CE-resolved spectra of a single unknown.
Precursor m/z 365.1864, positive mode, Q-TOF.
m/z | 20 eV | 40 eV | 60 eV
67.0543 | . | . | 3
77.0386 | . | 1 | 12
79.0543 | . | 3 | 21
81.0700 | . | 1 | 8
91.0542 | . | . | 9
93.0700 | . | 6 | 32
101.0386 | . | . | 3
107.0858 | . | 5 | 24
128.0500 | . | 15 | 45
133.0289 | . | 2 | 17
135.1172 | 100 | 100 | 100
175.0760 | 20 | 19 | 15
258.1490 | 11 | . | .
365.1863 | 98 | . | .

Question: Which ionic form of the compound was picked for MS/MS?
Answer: [M+H]+
Question: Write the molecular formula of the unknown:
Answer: C22H24N2O3
Question: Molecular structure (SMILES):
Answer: O=C(COC(=O)c1ccc2ccccc2n1)NC12CC3CC(CC(C3)C1)C2
